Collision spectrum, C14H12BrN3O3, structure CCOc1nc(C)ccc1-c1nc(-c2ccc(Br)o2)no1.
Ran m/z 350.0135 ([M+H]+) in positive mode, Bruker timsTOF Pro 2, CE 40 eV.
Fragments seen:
dominant (30-100%) | 136.040
intermediate (5-30%) | 108.045 164.072
minor (0-5%) | 80.050
Ion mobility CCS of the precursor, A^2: 175.8
